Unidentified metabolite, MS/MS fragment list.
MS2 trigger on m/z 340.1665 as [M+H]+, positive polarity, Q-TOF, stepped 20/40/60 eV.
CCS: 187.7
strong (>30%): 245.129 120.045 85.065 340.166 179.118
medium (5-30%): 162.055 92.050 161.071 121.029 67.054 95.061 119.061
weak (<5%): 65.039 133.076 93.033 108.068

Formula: C19H21N3O3
Groups: amide; benzene ring; pyridine
Smiles: CC(=O)Nc1ccc(C(=O)N(CC2CCCO2)c2ccncc2)cc1
